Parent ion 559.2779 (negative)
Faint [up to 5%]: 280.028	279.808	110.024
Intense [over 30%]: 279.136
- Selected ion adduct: [2M-H]-
- exact_mass_neutral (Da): 280.1423
- What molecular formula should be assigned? C14H20N2O4
- Write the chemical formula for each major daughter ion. 279.136 C14H19N2O4-
- Which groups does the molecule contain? amide; pyridine; morpholine
- Structure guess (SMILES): c1c(O)cc(C(=O)N2CCOCC2CC(C)C)nc1O
- Which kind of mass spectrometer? Bruker timsTOF Pro 2
- CE: 20/40/60 eV combined
- CCS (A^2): 241.0
